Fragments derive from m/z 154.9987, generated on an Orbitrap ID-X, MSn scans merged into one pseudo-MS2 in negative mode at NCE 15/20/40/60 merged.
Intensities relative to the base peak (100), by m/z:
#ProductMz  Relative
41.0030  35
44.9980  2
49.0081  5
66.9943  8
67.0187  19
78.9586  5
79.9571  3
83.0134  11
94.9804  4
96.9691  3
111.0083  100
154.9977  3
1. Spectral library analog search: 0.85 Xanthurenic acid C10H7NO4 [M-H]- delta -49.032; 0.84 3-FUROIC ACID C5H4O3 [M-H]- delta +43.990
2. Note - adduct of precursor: [M-H]-
3. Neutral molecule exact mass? 156.0059
4. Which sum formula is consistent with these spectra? C6H4O5
5. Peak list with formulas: 111.0083 C5H3O3-, 83.0134 C4H3O2-, 67.0187 C4H3O-, 49.0081 C4H-
6. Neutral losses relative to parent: CO2 (carbon dioxide) to 111.0083
7. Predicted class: Furoic acid and derivatives
8. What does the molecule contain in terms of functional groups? carboxylic acid; furan
9. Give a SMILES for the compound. O=C(O)c1ccc(C(=O)O)o1
10. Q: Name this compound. 2,5-Furandicarboxylic acid
